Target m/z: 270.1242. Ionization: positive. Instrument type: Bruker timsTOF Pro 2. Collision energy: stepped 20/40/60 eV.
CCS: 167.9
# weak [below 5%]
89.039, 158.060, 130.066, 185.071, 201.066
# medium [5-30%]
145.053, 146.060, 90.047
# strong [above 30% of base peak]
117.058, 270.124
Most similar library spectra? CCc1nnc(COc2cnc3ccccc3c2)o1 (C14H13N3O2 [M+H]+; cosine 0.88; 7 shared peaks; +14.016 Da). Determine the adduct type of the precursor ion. [M+H]+. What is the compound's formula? C15H15N3O2. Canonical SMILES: CCCc1nc(COc2ccc3ncccc3c2)no1.
